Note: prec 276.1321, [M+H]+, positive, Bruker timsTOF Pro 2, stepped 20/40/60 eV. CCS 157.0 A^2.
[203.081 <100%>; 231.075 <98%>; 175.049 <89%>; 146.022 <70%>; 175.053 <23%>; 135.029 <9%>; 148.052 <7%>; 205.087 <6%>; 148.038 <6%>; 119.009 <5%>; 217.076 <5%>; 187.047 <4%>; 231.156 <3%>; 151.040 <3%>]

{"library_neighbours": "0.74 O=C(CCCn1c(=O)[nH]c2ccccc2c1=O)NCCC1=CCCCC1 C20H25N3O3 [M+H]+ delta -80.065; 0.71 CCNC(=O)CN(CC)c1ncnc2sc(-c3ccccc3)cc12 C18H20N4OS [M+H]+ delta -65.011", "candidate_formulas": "C12H16F3N3O (+1.0 ppm), C10H21N5S2 (+3.6 ppm), C8H18N7O2P (-4.1 ppm); 16 CHNOPSFCl formulas within 10 ppm", "formula": "C12H16F3N3O", "fragments": "231.075 C10H10F3N2O+; 203.081 C9H10F3N2+; 187.047 C8H6F3N2+; 175.049 C7H6F3N2+; 148.038 C6H5F3N+; 146.022 C6H3F3N+", "neutral_losses": "C2H7N (dimethylamine or ethylamine) to 231.075", "groups": "amide, pyridine, trifluoromethyl", "smiles": "n1ccc(C(F)(F)F)cc1N(CC)CC(=O)NCC"}
